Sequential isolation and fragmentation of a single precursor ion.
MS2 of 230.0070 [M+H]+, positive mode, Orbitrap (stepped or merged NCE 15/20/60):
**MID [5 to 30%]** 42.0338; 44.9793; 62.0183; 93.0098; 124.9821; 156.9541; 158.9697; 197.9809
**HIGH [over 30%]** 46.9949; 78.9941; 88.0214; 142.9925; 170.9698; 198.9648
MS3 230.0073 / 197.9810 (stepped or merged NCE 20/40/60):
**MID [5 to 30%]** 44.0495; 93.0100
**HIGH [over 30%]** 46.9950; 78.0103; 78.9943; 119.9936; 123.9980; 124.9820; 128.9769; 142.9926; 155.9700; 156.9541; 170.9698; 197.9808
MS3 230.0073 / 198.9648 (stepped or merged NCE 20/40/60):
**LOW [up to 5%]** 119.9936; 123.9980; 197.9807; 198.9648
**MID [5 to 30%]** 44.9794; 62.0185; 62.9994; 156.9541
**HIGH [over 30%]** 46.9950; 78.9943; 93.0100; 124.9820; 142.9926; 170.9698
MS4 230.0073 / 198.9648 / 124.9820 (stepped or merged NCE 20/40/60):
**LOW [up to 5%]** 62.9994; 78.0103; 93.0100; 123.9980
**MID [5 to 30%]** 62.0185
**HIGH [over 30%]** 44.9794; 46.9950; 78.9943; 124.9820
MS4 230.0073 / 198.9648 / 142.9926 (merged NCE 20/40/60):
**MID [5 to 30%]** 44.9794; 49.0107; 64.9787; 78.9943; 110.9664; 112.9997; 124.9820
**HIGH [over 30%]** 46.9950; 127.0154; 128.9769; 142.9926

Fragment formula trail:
C5H13NO3PS2+, minus CH4O gives C4H9NO2PS2+
C5H13NO3PS2+, minus CH5N gives C4H8O3PS2+, minus C2H2OS gives C2H6O2PS+
C5H13NO3PS2+, minus CH5N gives C4H8O3PS2+, minus C2S gives C2H8O3PS+
FORMULA: C5H12NO3PS2
CLASS: Organic acids and derivatives > Organic dithiophosphoric acids and derivatives > Dithiophosphate O-esters
NAME: dimethoate
SMILES: CNC(=O)CSP(=S)(OC)OC
